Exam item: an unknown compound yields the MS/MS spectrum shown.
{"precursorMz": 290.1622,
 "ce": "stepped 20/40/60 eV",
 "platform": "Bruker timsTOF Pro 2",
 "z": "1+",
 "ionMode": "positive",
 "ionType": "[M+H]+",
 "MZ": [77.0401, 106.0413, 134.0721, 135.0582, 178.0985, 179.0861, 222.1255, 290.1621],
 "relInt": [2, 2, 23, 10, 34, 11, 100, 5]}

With [M+H]+ as the ion type, we get M = 290.1622 - 1.0073 = 289.1549.
14 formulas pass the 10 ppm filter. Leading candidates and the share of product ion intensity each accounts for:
C9H22F3N5S +0.4 ppm, 24%
C14H19N5O2 +3.6 ppm, 88%
C9H20ClN9 +6.6 ppm, 80%
C9H17F2N9 -8.9 ppm, 39%
Most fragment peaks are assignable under C14H19N5O2, so it is kept (+3.6 ppm, RDBE 8).
Fragment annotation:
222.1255 C11H16N3O2+, loss of C3H4N2
178.0985 C9H12N3O+, loss of C5H8N2O
135.0582 C7H7N2O+, loss of C7H13N3O
134.0721 C7H8N3+, loss of C7H12N2O2
Bond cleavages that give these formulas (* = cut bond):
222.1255 *CCNC(=O)c1n[nH]c2c1CC(C)OC2C
Best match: rac-(5R,7S)-N-[2-(1H-imidazol-1-yl)ethyl]-5,7-dimethyl-1H,4H,5H,7H-pyrano[3,4-c]pyrazole-3-carboxamide (C14H19N5O2), SMILES n1(CCNC(=O)c2n[nH]c3c2CC(C)OC3C)ccnc1
